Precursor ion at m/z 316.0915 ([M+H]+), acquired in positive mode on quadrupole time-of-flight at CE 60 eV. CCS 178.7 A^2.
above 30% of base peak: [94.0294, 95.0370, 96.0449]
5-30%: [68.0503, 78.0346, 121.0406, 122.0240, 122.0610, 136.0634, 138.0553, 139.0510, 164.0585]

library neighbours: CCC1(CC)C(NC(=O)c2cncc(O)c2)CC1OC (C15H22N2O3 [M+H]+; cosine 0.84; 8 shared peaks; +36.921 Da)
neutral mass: 315.0831
candidate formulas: C12H17ClF3NO3 (-2.2 ppm), C13H15F2N3O2S (-3.4 ppm), C13H12F3N3O3 (+3.6 ppm), C10H16F3N3O3S (-7.1 ppm), C16H11F2N3O2 (+7.3 ppm); 56 CHNOPSFCl formulas within 10 ppm
formula: C13H12F3N3O3
fragments: 122.0240 C6H4NO2+; 96.0449 C5H6NO+; 95.0370 C5H5NO+
smiles: c1(C(C)(C)NC(=O)c2cncc(O)c2)cc(C(F)(F)F)on1
name: 5-hydroxy-N-{2-[5-(trifluoromethyl)-1,2-oxazol-3-yl]propan-2-yl}pyridine-3-carboxamide
